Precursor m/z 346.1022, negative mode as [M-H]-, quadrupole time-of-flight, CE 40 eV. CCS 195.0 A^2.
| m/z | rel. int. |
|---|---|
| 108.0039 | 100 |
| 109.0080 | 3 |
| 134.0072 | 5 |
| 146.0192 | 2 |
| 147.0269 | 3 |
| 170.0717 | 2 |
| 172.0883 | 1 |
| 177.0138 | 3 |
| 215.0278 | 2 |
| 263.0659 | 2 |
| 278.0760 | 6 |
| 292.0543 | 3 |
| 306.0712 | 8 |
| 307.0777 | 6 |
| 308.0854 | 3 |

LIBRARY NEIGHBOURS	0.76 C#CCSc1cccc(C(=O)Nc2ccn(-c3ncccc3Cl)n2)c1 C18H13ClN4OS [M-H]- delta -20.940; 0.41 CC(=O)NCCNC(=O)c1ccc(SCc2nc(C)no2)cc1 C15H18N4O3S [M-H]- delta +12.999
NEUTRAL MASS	347.1092
CANDIDATE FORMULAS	C10H22ClN3O8 (-0.2 ppm), C20H17N3OS (+0.7 ppm), C18H19FNO3P (+2.4 ppm), C12H21F3NO5P (-4.2 ppm), C10H23FN3O5PS (+4.2 ppm); 82 CHNOPSFCl formulas within 10 ppm
FORMULA	C20H17N3OS
RDBE	14
GROUPS	amide, thioether, benzene ring, pyrazole, alkyne
SMILES	C#CCSc1cccc(C(=O)Nc2nn(-c3ccccc3)cc2C)c1
